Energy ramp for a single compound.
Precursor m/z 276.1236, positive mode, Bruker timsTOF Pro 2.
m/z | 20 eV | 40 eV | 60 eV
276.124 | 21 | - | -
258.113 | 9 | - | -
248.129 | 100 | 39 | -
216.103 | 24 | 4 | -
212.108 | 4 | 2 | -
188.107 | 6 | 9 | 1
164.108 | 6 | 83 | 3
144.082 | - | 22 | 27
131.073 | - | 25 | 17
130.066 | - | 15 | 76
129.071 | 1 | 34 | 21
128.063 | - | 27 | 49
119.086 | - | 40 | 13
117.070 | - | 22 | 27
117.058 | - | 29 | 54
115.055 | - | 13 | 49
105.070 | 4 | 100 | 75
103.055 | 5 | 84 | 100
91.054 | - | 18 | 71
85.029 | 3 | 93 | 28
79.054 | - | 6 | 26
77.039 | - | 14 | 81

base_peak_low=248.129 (C14H18NO3+); base_peak_high=103.055 (C8H7+)
adduct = [M+H]+
fragments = 248.129 C14H18NO3+; 216.103 C13H14NO2+; 164.108 C10H14NO+; 144.082 C10H10N+; 131.073 C9H9N+; 130.066 C9H8N+; 117.058 C8H7N+; 115.055 C9H7+
formula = C15H17NO4
smiles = O=C(O)CC1CN(C(=O)C2Cc3ccccc32)CCO1
